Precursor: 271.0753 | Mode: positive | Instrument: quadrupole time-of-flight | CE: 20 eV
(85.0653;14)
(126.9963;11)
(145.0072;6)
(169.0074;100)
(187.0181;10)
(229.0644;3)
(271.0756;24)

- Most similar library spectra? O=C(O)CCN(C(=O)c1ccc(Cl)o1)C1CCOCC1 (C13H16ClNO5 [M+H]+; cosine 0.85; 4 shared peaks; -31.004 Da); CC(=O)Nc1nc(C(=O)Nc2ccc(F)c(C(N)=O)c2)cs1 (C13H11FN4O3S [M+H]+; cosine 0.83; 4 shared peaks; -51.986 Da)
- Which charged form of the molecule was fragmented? [M+H]+
- Suggest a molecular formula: C11H14N2O4S
- Which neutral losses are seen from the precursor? C2H2O (ketene) to 229.0644
- SMILES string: CC(=O)Nc1nc(C(=O)OCC2(C)COC2)cs1
